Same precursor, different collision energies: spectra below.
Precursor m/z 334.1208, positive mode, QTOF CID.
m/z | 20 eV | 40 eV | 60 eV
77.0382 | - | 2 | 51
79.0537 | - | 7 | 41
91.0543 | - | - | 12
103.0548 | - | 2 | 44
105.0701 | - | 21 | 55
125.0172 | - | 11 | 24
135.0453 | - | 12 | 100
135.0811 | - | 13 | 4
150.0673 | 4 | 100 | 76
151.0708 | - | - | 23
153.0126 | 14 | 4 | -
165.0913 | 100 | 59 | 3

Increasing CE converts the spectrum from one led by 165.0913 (C10H13O2+) to one led by 135.0453 (C8H7O2+).
So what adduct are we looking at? [M+H]+
So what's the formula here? C16H19N3O3S
Suggested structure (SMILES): COc1ccc(OC)c(C(C)NC(=O)CSc2ncccn2)c1
Name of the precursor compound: N-[1-(2,5-dimethoxyphenyl)ethyl]-2-(pyrimidin-2-ylsulfanyl)acetamide
